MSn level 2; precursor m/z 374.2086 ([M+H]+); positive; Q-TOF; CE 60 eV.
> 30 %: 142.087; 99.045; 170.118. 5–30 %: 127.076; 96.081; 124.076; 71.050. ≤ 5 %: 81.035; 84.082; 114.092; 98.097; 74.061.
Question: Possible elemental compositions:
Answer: C17H28FN3O5 (+0.1 ppm), C20H27N3O4 (+3.1 ppm), C21H28FN3S (+6.8 ppm), C10H31N9O2S2 (-7.7 ppm), C13H32N3O7P (+9.5 ppm); 54 CHNOPSFCl formulas within 10 ppm
Question: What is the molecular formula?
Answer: C20H27N3O4
Question: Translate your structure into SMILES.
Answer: CCOC(=O)C1CCCN(CC(=O)N2c3ccccc3NC(=O)C2(C)C)C1
